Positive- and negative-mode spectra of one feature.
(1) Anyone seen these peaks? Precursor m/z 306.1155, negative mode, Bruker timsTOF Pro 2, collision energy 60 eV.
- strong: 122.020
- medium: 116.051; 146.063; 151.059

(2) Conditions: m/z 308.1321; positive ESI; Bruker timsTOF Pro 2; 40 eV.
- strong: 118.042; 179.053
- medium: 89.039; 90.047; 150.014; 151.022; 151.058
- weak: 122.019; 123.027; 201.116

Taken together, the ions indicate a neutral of 307.1228 from 306.1155 as [M-H]-; 307.1248 from 308.1321 as [M+H]+.
1. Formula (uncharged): C16H21NO3S
2. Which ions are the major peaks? from the [M-H]- precursor, 151.059 C9H11S-; 122.020 C7H6S-; 116.051 C8H6N-
3. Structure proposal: CCSCc1ccc(C(=O)N2CCC(C)(C(=O)O)C2)cc1
